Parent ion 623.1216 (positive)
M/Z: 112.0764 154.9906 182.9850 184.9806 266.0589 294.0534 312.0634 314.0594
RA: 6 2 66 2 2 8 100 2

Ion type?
[2M+H]+
Empirical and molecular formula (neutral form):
C14H14ClNO5
List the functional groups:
carboxylic acid, amide, benzene ring, piperidine, aryl chloride
SMILES:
O=C(O)C1CCCN(C(=O)c2cc(Cl)c3c(c2)OCO3)C1
Record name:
1-(7-chloro-1,3-dioxaindane-5-carbonyl)piperidine-3-carboxylic acid
Instrument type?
Bruker timsTOF Pro 2
Which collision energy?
stepped 20/40/60 eV
CCS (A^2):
228.5
